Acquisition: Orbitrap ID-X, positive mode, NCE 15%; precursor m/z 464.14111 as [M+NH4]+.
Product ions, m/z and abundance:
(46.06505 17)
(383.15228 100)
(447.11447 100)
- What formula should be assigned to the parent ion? C22H27ClN3O4S+
- Main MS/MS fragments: 447.11447 C22H24ClN2O4S+, 46.06505 C2H8N+
- Losses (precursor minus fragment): H3N (ammonia from the adduct) to 447.11447
- Which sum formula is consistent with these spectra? C22H23ClN2O4S
- SMILES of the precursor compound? S(=O)(=O)(Cc1ccccc1Cl)c1cn(CC(=O)NCC2CCCO2)c2ccccc12
